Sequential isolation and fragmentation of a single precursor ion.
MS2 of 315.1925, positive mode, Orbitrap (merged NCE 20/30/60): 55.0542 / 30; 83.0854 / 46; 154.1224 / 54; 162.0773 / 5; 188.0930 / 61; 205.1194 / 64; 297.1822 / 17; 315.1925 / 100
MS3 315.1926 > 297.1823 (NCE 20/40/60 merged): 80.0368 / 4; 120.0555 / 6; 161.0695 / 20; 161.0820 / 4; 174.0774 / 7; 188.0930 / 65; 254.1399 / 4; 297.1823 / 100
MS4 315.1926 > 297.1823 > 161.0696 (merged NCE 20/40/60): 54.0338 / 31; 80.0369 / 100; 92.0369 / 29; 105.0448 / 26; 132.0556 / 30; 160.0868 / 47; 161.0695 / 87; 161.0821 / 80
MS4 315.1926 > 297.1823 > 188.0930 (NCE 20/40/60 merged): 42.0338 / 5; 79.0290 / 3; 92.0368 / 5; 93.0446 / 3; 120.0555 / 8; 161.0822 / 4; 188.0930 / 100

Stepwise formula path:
C16H23N6O+ -(H2O)-> C16H21N6+ -(C9H14N)-> C7H7N5+
C16H23N6O+ -(H2O)-> C16H21N6+ -(C7H11N)-> C9H10N5+
Question: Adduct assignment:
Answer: [M+H]+
Question: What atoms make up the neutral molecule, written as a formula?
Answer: C16H22N6O
Question: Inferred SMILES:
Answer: O=C(NCCNc1ccc(-n2cccn2)nn1)C1CCCCC1
